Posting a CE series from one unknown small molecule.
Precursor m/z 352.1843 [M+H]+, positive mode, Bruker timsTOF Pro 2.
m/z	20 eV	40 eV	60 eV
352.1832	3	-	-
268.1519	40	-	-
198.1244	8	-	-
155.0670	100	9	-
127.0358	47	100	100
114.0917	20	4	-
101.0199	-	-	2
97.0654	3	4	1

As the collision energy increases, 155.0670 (C9H9F2+) gives way to 127.0358 (C7H5F2+) as the dominant ion.
Which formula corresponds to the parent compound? C18H23F2N3O2. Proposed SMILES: CCC(NC(c1nc(C)no1)C1CCOCC1)c1ccc(F)cc1F.
